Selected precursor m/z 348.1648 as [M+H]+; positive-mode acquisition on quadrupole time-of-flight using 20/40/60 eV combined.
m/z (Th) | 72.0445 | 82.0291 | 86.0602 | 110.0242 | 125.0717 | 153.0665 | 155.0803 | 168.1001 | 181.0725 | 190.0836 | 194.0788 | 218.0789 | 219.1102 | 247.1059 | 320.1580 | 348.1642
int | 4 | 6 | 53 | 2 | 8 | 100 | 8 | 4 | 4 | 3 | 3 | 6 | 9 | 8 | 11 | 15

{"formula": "C14H20F3N5O2", "fragments": "181.0725 C7H9N4O2+, 86.0602 C4H8NO+, 82.0291 C4H4NO+", "smiles": "C1CCC(C(F)(F)F)N(C(=O)c2cn(CC(=O)N(C)C)nn2)CC1"}
